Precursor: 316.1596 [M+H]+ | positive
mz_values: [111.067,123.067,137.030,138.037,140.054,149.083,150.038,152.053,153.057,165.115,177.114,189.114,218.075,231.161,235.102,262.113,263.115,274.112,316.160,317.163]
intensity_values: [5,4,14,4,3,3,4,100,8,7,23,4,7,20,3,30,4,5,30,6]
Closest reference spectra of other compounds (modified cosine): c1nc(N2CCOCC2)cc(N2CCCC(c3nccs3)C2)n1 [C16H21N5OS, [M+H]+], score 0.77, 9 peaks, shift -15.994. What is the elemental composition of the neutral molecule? C16H21N5S. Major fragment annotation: 274.112 C13H16N5S+; 262.113 C12H16N5S+; 231.161 C13H19N4+; 189.114 C10H13N4+; 177.114 C9H13N4+; 165.115 C8H13N4+; 152.053 C8H10NS+; 137.030 C7H7NS+. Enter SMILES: C1(c2nccs2)CCCN(c2cc(NCC3CC3)ncn2)C1. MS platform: Bruker timsTOF Pro 2. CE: 40 eV. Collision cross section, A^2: 176.4.
